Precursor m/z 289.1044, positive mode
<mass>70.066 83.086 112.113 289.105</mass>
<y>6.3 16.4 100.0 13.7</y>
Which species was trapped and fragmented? [M+H]+. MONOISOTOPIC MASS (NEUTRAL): 288.0966. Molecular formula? C12H20N2O2S2. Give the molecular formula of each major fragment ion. 112.113 C7H14N+; 83.086 C6H11+; 70.066 C4H8N+. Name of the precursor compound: N-(3,3-dimethylpiperidin-4-yl)-4-methylthiophene-2-sulfonamide. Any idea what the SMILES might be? Cc1csc(S(=O)(=O)NC2CCNCC2(C)C)c1. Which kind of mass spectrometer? Bruker timsTOF Pro 2. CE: 20/40/60 eV combined. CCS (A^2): 166.8.
